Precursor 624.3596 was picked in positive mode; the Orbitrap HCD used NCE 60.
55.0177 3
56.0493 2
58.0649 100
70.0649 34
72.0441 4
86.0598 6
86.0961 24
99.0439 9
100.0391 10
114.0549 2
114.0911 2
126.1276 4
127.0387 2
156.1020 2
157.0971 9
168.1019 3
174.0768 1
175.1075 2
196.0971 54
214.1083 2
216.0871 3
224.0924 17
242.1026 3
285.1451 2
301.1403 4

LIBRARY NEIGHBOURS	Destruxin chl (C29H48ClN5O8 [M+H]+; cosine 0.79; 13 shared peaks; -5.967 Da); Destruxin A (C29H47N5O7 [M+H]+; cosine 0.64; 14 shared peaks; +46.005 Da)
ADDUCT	[M+H]+
CANDIDATE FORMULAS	C33H51ClF5NO2 (-0.8 ppm), C31H56ClFNO6P (+0.9 ppm), C30H49N5O9 (-1.1 ppm), C32H43F2N9O2 (+2.5 ppm); 169 CHNOPSFCl formulas within 5 ppm
FORMULA	C30H49N5O9
FRAGMENTS	86.0961 C5H12N+; 70.0649 C4H8N+
GROUPS	carboxylic acid; lactone; lactam; pyrrolidine
NAME	Destruxin D
SMILES	OC(=O)C(C)CC1OC(=O)CCNC(=O)C(C)N(C)C(=O)C(C(C)C)N(C)C(=O)C(C(C)CC)NC(=O)C2CCCN2C1=O
